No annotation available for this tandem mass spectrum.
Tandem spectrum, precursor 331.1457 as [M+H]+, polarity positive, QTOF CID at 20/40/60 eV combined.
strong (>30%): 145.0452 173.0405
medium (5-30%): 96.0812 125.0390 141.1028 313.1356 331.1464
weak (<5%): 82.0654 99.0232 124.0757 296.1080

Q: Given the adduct [M+H]+, what is the neutral mass? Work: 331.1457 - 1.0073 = 330.1384 Da.
Candidates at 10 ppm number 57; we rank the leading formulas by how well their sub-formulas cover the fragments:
C18H19FN2O3 +1.4 ppm, 98%
C9H21F2N6O3P +1.0 ppm, 97%
C9H24FN6O2PS -5.7 ppm, 95%
C10H21ClF2N6O2 +0.5 ppm, 62%
C11H27N2O5PS +1.8 ppm, 62%
Rather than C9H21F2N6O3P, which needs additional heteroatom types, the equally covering C18H19FN2O3 is selected (+1.4 ppm, RDBE 10).
Fragment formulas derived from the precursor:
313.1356 C18H18FN2O2+, loss of water (H2O)
296.1080 C18H15FNO2+, loss of H5NO
173.0405 C11H6FO+, loss of C7H14N2O2
145.0452 C10H6F+, loss of C8H14N2O3
141.1028 C7H13N2O+, loss of C11H7FO2
125.0390 C10H5+, loss of C8H15FN2O3
96.0812 C6H10N+, loss of C12H10FNO3
Fragment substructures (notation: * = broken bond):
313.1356 *C1(CC(N)=O)CCCN(C(=O)c2ccc(F)c3ccccc23)C1
296.1080 *C(=O)CC1(*)CCCN(C(=O)c2ccc(F)c3ccccc23)C1
173.0405 *C(=O)c1ccc(F)c2ccccc12
145.0452 *c1ccc(F)c2ccccc12
The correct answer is 2-[1-(4-fluoronaphthalene-1-carbonyl)-3-hydroxypiperidin-3-yl]acetamide, C18H19FN2O3, SMILES c1ccc2c(F)ccc(C(=O)N3CCCC(O)(CC(N)=O)C3)c2c1.
